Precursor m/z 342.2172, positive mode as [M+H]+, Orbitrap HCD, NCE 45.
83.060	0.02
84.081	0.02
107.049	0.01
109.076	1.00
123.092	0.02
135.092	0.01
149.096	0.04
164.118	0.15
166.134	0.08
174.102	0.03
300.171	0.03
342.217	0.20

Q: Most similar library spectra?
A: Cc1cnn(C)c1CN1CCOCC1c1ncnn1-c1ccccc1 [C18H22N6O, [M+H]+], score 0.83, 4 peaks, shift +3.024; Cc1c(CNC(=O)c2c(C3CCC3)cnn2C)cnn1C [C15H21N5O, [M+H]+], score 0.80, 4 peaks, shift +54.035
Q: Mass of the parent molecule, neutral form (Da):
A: 341.2103
Q: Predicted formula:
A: C20H27N3O2
Q: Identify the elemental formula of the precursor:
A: C20H28N3O2+
Q: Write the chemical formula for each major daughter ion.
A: 174.102 C10H12N3+, 166.134 C9H16N3+, 164.118 C9H14N3+, 149.096 C10H13O+, 109.076 C6H9N2+
Q: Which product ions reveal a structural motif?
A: 84.081 = tetrahydropyridinium (piperidine type)
Q: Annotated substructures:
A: amide; benzene ring; piperidine; imidazole
Q: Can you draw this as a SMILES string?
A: CC(C)c1ccc(OCC(=O)N2CCC(c3cncn3C)CC2)cc1
